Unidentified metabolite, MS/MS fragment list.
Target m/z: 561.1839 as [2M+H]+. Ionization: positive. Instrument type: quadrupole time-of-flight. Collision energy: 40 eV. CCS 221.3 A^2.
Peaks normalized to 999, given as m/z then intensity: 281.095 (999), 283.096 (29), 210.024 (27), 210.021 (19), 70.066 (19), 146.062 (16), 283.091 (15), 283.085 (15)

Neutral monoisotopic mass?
280.0882
Formula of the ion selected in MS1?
C26H33N4O6S2+
Fragmentation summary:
281.095 C13H17N2O3S+
Formula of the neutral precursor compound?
C13H16N2O3S
What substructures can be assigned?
lactam, sulfonamide, benzene ring, pyrrolidine
In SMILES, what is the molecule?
O=C1NCCc2ccc(S(=O)(=O)N3CCCC3)cc21
